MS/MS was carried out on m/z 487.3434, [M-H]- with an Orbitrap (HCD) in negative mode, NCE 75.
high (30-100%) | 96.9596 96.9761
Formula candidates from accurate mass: C30H48O5 (+1.0 ppm), C24H41FN10 (+1.4 ppm), C28H50F2O2S (+1.5 ppm), C23H45FN6O4 (+4.2 ppm); 24 CHNOPSFCl formulas within 5 ppm
Proposed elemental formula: C30H48O5
